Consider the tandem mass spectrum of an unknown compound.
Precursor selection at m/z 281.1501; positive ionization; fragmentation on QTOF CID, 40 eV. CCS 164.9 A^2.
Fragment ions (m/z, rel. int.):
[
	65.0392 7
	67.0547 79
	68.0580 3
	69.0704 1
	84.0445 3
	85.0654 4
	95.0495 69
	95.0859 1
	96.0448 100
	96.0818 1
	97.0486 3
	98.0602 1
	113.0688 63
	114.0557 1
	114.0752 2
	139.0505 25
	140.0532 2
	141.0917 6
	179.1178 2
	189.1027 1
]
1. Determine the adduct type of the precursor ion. [M+H]+
2. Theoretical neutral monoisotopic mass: 280.1423
3. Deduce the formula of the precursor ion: C14H21N2O4+
4. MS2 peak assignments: 96.0448 C5H6NO+, 95.0495 C6H7O+, 67.0547 C5H7+
5. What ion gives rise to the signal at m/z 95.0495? C6H7O+
6. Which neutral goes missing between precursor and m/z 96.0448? C9H15NO3
7. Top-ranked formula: C14H20N2O4
8. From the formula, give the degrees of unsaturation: 6
9. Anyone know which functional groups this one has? ester, amide
10. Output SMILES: CCOC(=O)C1(C(=O)NCc2cc(C)on2)CCCC1
11. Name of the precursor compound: ethyl 1-{[(5-methyl-1,2-oxazol-3-yl)methyl]carbamoyl}cyclopentane-1-carboxylate
